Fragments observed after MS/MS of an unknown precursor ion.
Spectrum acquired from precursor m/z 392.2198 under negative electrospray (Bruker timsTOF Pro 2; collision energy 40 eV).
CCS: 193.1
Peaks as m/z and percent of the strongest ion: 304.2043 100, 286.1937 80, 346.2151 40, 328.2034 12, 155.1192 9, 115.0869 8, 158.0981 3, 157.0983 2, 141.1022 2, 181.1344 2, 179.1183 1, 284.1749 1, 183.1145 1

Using [M+HCOO]-, the arithmetic 392.2198 - 44.9982 gives 347.2216 Da for M.
20 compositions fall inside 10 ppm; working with C19H29N3O3 (+2.0 ppm; RDBE 7).
With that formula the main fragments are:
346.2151 C19H28N3O3-, loss of formic acid from the adduct (CH2O2)
328.2034 C19H26N3O2-, loss of CH4O3
304.2043 C17H26N3O2-, loss of C3H4O3
286.1937 C17H24N3O-, loss of C3H6O4
158.0981 C11H12N-, loss of C9H18N2O5
155.1192 C8H15N2O-, loss of C12H15NO4
115.0869 C5H11N2O-, loss of C15H19NO4
The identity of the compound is c1(CN2CC(O)CC2CNC(=O)C(NC(C)=O)C(C)C)ccccc1, formula C19H29N3O3.
Chiral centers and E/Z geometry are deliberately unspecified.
